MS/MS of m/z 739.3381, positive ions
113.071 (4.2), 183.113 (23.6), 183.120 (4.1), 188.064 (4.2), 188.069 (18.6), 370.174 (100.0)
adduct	[2M+H]+
neutral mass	369.1664
formula	C18H22F3N3O2
groups	amide; lactam; primary amine; benzene ring; pyrrolidine; trifluoromethyl
smiles	CN1C(=O)CCC(C(=O)N2CCC(N)C2)C1c1ccc(C(F)(F)F)cc1
instrument	Bruker timsTOF Pro 2
collision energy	40 eV
ccs	281.9
